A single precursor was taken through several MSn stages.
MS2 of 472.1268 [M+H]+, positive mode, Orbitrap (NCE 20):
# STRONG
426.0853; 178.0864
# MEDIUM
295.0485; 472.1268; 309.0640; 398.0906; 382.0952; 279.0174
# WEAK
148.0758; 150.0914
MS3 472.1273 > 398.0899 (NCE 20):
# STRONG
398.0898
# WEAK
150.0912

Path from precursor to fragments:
C23H23ClN3O6+ -(C3H6O2)-> C20H17ClN3O4+
Give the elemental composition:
C23H22ClN3O6
What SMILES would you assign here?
n1(-c2ccccc2Cl)nc(C(=O)OCC)c(OCC(=O)Nc2cc(C)ccc2OC)cc1=O
